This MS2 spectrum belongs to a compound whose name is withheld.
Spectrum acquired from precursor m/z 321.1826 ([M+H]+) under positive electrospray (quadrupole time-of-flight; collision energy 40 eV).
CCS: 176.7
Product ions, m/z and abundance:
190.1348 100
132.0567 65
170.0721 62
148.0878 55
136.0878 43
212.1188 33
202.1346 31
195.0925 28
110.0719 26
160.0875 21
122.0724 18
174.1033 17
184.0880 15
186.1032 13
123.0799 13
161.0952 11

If [M+H]+ is correct, the neutral compound is 321.1826 - 1.0073 = 320.1753 Da.
Within 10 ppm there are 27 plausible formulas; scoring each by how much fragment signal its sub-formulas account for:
C18H20N6 +1.2 ppm, 100%
C15H21FN6O -2.4 ppm, 95%
C17H25ClN4 -4.5 ppm, 75%
C15H24N6S -9.3 ppm, 95%
Of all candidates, C18H20N6 explains the product ions best (+1.2 ppm, RDBE 12).
Working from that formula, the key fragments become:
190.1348 C11H16N3+, loss of C7H5N3
170.0721 C10H8N3+, loss of C8H13N3
148.0878 C8H10N3+, loss of C10H11N3
136.0878 C7H10N3+, loss of C11H11N3
132.0567 C7H6N3+, loss of C11H15N3
Fragment-to-structure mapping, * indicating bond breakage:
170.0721 *C1CN(c2ncccc2C#N)CC1*
136.0878 *CC(*)c1nc(C2CC2)n[nH]1
Here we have 2-[(3R,4R)-3-cyclopropyl-4-(3-cyclopropyl-1H-1,2,4-triazol-5-yl)pyrrolidin-1-yl]pyridine-3-carbonitrile, C18H20N6, whose SMILES is N#Cc1cccnc1N1CC(c2nc(C3CC3)n[nH]2)C(C2CC2)C1.
